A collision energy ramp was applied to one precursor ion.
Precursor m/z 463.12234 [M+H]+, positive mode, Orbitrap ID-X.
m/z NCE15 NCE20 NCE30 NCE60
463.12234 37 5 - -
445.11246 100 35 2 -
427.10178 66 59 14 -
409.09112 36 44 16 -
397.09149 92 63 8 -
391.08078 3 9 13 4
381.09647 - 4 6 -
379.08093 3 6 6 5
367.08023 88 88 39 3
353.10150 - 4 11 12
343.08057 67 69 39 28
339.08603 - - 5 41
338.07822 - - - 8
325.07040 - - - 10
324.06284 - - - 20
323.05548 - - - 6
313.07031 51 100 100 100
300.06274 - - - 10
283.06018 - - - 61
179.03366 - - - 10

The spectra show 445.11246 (C22H21O10+) as the strongest signal at low energy, with 313.07031 (C17H13O6+) taking its place at high energy.
{"fragments": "445.11246 C22H21O10+, 427.10178 C22H19O9+, 409.09112 C22H17O8+, 397.09149 C21H17O8+, 391.08078 C22H15O7+, 367.08023 C20H15O7+, 343.08057 C18H15O7+, 339.08603 C19H15O6+", "formula": "C22H22O11", "smiles": "COc1cc2oc(-c3ccc(O)c(O)c3)cc(=O)c2c(O)c1C1OC(CO)C(O)C(O)C1O", "name": "Swertiajaponin", "reported_from": "Swertia japonica, Swertia leducii, Knautia montana and 4 more"}
